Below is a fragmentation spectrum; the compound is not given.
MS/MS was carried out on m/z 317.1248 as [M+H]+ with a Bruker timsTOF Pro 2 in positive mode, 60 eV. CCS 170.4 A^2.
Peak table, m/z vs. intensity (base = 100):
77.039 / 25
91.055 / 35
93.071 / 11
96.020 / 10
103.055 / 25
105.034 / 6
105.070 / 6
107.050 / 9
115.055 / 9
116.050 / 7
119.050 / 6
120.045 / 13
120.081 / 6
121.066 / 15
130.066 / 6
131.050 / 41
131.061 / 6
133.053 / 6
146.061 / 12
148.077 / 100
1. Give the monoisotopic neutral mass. 316.1172
2. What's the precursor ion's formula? C15H17N4O4+
3. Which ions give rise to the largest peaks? 148.077 C9H10NO+, 131.050 C9H7O+, 91.055 C7H7+
4. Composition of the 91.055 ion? C7H7+
5. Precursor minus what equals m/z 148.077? C6H7N3O3
6. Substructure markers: 91.055 = benzyl/tropylium; 77.039 = phenyl
7. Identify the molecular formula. C15H16N4O4
8. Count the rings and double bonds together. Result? 10
9. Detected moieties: carboxylic acid, amide, benzene ring
10. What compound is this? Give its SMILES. CCn1nncc1C(=O)N1CCOc2ccccc2C1C(=O)O
